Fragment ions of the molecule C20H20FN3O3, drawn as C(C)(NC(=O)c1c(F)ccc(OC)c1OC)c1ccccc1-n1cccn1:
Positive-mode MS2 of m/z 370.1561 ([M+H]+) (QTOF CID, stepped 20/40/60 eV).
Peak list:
93.0454	3
103.0543	6	C8H7+
129.0576	3	C9H7N+
130.0640	4	C9H8N+
139.0194	3	C7H4FO2+
140.0272	4
143.0729	3
144.0811	9
155.0620	2
156.0686	14	C10H8N2+
168.0221	2
171.0924	100
183.0456	8	C9H8FO3+
370.1569	6	C20H21FN3O3+
CCS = 185.2
